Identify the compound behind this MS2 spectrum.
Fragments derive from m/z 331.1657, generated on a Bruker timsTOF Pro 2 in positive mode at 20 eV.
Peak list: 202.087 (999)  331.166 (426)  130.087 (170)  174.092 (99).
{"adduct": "[M+H]+", "formula": "C18H22N2O4", "smiles": "c1cccc2c1CC(CCC(=O)N1CCC(C)(C(=O)O)C1)C(=O)N2", "name": "3-methyl-1-[3-(2-oxo-1,2,3,4-tetrahydroquinolin-3-yl)propanoyl]pyrrolidine-3-carboxylic acid"}
